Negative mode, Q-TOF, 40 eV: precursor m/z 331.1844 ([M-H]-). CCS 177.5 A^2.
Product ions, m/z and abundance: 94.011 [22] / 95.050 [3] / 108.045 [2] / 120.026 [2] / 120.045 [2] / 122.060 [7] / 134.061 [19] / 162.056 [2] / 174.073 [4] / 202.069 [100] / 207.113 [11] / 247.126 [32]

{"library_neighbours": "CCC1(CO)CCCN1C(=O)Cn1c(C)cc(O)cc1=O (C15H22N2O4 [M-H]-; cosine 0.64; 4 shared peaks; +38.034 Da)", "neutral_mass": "332.1911", "formula": "C16H26F2N2O3", "precursor_ion": "C16H25F2N2O3-", "fragments": "247.126 C11H17F2N2O2-, 207.113 C11H15N2O2-, 202.069 C9H10F2NO2-, 134.061 C8H8NO-, 94.011 C2H2F2NO-", "smiles": "CN(C)C(=O)C1CCCC(NC(=O)C(F)(F)C2(O)CCCC2)C1"}
